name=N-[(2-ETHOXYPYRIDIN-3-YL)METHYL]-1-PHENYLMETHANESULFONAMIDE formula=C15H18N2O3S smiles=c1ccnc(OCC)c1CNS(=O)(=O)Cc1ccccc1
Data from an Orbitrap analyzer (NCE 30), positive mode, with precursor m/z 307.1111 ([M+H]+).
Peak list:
strong (above 30% of base peak)	91.0538,108.0439
medium (5-30%)	108.0803,136.0753
weak (below 5%)	123.0549,153.0112
